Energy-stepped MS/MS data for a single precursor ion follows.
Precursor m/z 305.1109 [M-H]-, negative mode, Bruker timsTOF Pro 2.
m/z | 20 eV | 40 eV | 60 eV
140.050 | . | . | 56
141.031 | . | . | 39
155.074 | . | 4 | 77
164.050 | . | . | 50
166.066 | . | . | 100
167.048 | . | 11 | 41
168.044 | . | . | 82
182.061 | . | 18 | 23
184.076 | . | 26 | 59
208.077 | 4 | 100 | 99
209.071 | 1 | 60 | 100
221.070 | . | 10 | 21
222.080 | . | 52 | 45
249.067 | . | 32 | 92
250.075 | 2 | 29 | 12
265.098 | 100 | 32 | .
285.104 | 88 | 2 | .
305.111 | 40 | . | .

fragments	285.104 C16H14FN2O2-, 265.098 C16H13N2O2-, 250.075 C15H10N2O2-, 222.080 C14H10N2O-, 221.070 C14H9N2O-, 168.044 C11H6NO-, 167.048 C12H7O-, 166.066 C12H8N-
formula	C16H16F2N2O2
smiles	Cc1[nH]c(=O)c(C(=O)N(C)CC(F)F)cc1-c1ccccc1
